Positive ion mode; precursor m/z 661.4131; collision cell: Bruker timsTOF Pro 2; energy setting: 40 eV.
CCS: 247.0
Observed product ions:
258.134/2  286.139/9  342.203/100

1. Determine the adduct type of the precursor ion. [2M+Na]+
2. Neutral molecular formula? C15H25N7O
3. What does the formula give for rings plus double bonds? 7
4. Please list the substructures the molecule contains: alcohol, tertiary amine, piperidine
5. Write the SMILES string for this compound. CC(C)(C)n1ncnc1CN1CCCC(O)(Cn2ccnn2)C1
